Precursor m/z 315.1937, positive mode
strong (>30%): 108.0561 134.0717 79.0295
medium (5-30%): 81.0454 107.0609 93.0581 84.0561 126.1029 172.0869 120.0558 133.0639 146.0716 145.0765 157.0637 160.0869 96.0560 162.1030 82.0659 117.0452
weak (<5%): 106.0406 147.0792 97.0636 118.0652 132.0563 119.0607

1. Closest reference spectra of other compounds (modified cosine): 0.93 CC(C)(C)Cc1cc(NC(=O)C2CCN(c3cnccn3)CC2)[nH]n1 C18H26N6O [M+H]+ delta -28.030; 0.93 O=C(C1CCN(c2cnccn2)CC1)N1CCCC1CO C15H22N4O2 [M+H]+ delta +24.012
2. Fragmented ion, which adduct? [M+H]+
3. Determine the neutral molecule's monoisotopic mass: 314.1855
4. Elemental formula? C16H22N6O
5. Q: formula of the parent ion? C16H23N6O+
6. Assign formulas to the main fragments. 134.0717 C7H8N3+; 108.0561 C5H6N3+; 107.0609 C6H7N2+; 81.0454 C4H5N2+; 79.0295 C4H3N2+
7. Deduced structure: CCCc1cc(NC(=O)C2CCN(c3cnccn3)CC2)n[nH]1
8. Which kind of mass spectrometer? Bruker timsTOF Pro 2
9. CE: 60 eV
10. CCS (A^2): 179.9
